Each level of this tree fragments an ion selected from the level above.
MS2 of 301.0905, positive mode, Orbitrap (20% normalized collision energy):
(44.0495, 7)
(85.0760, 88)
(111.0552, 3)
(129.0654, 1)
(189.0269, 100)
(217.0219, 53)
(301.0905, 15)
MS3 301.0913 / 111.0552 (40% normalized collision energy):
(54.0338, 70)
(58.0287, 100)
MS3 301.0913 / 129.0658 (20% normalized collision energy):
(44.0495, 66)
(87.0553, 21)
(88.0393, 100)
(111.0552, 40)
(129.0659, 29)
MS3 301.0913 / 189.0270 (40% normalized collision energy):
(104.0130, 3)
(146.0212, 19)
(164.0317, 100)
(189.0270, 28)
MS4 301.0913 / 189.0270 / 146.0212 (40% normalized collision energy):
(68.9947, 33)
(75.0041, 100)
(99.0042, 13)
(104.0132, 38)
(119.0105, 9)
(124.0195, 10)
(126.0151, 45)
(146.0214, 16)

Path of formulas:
C12H12F3N4O2+, minus C7H5F3N2O gives C5H7N2O+
C12H12F3N4O2+, minus C7H3F3N2 gives C5H9N2O2+
C12H12F3N4O2+, minus C5H8N2O gives C7H4F3N2O+, minus CHNO gives C6H3F3N+
- Which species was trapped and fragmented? [M+H]+
- From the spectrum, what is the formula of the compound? C12H11F3N4O2
- Connectivity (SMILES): CN(CCC#N)C(=O)C(=O)Nc1cc(C(F)(F)F)ccn1
